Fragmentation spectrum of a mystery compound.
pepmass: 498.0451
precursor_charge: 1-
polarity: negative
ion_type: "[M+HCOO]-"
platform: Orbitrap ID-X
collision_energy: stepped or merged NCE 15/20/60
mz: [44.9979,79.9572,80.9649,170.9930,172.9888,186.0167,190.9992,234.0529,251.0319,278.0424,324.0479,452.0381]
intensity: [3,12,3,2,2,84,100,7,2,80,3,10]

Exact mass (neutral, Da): 453.0469
Assign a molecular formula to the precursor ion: C19H14F6NO6S-
What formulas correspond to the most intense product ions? 452.0381 C18H12F6NO4S-; 234.0529 C13H7F3N-; 190.9992 C4H6F3O3S-; 186.0167 C8H3F3NO-; 80.9649 HO3S-; 79.9572 O3S-
The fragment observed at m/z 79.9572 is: O3S-
What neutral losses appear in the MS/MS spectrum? CH2O2 (formic acid from the adduct) to 452.0381
Key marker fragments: 79.9572 = SO3 radical anion
Which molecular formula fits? C18H13F6NO4S
Q: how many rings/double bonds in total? 10
Any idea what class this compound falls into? Benzene and substituted derivatives / Diphenylethers
Detected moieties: nitrile, benzene ring, trifluoromethyl
2D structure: O=S(=O)(CCCC(F)(F)F)Oc1cccc(Oc2cccc(C(F)(F)F)c2C#N)c1
What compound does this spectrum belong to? BAY 59-3074
